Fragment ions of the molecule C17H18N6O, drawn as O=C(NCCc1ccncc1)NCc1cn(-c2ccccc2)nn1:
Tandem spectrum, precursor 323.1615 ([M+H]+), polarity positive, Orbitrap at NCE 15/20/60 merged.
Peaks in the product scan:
Dominant, over 30% at m/z 106.065 130.065 175.098.
Intermediate, 5 to 30% at m/z 95.049 103.054 148.075 149.071 218.104 323.162.
Minor, up to 5% at m/z 77.039 93.057 104.049 120.081 128.049 147.092 148.087 163.048 190.097.
